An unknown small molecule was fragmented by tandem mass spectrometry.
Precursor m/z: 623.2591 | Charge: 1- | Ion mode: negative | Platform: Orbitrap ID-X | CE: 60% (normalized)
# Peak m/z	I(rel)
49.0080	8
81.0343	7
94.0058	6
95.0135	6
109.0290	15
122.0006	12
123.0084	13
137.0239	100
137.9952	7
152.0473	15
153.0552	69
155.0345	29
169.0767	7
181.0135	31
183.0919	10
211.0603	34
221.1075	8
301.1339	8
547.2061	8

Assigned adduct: [M+HCOO]-. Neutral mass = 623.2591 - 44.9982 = 578.2609 Da.
Got 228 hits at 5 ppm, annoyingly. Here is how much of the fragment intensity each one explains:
C23H37F3N8O4S -0.3 ppm, 100%
C25H35FN8O7 -0.7 ppm, 100%
C32H38N2O8 -3.3 ppm, 100%
Fragment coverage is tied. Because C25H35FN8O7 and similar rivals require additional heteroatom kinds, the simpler C32H38N2O8 is chosen (-3.3 ppm; RDBE 15).
Fragment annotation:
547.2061 C30H31N2O8-, loss of C3H8O2
211.0603 C10H11O5-, loss of C23H28N2O5
183.0919 C12H11N2-, loss of C21H28O10
155.0345 C7H7O4-, loss of C26H32N2O6
153.0552 C8H9O3-, loss of C25H30N2O7
152.0473 C8H8O3-, loss of C25H31N2O7
109.0290 C6H5O2-, loss of C27H34N2O8
Bond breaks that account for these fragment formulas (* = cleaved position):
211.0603 *OC(=O)c1cc(OC)c(OC)c(OC)c1
Chemical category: Alkaloids and derivatives / Yohimbine alkaloids
Hit: Deserpidine, C32H38N2O8, COC(=O)C1C2CC3c4[nH]c5ccccc5c4CCN3CC2CC(OC(=O)c2cc(OC)c(OC)c(OC)c2)C1OC
